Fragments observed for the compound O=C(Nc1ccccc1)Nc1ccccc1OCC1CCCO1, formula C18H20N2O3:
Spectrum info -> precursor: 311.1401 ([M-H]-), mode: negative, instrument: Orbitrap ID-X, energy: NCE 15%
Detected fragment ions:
92.0505 (65) = C6H6N-
107.0379 (2) = C6H5NO-
108.0455 (19) = C6H6NO-
174.0926 (3) = C11H12NO-
192.1033 (100) = C11H14NO2-
311.1407 (11) = C18H19N2O3-
